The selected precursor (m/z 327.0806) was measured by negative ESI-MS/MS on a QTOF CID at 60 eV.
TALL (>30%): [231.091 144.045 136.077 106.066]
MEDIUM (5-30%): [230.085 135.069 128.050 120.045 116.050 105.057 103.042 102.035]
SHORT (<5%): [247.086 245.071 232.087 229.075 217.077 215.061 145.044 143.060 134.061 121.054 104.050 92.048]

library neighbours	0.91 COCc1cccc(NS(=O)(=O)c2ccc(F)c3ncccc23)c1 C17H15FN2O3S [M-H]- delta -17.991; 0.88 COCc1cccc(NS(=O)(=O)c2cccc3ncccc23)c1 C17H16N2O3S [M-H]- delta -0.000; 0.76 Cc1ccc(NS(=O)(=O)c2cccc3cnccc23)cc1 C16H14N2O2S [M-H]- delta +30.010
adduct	[M-H]-
formula	C17H16N2O3S
fragments	136.077 C8H10NO-, 135.069 C8H9NO-, 128.050 C9H6N-, 116.050 C8H6N-, 106.066 C7H8N-
smiles	COCc1cccc(NS(=O)(=O)c2ccc3ncccc3c2)c1
